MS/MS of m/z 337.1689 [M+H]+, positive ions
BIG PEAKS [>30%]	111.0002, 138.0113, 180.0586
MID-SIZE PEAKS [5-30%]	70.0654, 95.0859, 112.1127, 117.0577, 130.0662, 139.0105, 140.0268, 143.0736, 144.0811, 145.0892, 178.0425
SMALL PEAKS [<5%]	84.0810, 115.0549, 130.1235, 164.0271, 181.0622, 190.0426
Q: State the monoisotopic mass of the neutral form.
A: 336.1605
Q: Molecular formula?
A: C18H25ClN2O2
Q: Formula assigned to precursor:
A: C18H26ClN2O2+
Q: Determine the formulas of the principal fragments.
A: 180.0586 C10H11ClN+; 178.0425 C10H9ClN+; 144.0811 C10H10N+; 143.0736 C10H9N+; 140.0268 C7H7ClN+; 138.0113 C7H5ClN+; 130.0662 C9H8N+; 111.0002 C6H4Cl+
Q: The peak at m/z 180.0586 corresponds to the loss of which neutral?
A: C8H15NO2
Q: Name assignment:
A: 1-{1-[1-(2-chlorophenyl)pyrrolidine-3-carbonyl]pyrrolidin-2-yl}propan-2-ol
Q: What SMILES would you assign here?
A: CC(O)CC1CCCN1C(=O)C1CCN(c2ccccc2Cl)C1
Q: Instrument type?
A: Bruker timsTOF Pro 2
Q: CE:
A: 60 eV
Q: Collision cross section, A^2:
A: 179.9
